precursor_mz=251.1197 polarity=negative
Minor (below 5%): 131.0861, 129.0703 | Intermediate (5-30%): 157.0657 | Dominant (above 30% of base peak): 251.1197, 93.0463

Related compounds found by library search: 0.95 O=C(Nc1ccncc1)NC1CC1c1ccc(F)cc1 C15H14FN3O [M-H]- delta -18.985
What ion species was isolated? [M-H]-
Best-fit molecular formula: C16H16N2O
Fragmentation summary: 157.0657 C11H9O-, 131.0861 C10H11-, 93.0463 C5H5N2-
Any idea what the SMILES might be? CC1C(C(=O)Nc2ccncc2)C1c1ccccc1
Instrument: Bruker timsTOF Pro 2
CE: 20/40/60 eV combined
CCS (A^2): 166.6
